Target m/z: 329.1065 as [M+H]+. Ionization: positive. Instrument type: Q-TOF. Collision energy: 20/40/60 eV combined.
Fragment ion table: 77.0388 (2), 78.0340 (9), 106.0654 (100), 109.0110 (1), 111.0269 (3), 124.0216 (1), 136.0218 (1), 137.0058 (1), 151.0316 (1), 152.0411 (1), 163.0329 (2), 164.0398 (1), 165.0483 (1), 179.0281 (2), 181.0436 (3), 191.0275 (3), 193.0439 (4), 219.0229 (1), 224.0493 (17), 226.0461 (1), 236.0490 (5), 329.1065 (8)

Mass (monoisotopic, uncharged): 328.0994. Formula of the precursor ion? C16H17N4O2S+. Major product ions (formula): 236.0490 C10H10N3O2S+; 224.0493 C9H10N3O2S+; 193.0439 C9H9N2OS+; 106.0654 C7H8N+; 78.0340 C5H4N+. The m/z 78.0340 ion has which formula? C5H4N+. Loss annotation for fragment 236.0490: C6H7N. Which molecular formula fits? C16H16N4O2S. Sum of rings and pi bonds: 11. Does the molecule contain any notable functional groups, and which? amide; aniline nitrogen; pyridine; furan; thiazole. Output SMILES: Cc1oc(C(N)=O)cc1-c1csc(NCCc2ccccn2)n1.
